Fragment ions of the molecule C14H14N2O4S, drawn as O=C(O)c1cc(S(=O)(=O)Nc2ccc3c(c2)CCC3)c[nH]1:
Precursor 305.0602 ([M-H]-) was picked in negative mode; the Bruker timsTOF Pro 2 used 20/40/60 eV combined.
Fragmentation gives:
peakList = [(66.0345, 4), (81.0216, 11), (109.0165, 2), (128.9895, 25), (131.0743, 22), (132.0820, 9), (157.0774, 10), (172.9786, 3), (195.0350, 10), (197.1079, 14), (261.0699, 100), (305.0594, 67)]
CCS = 166.3
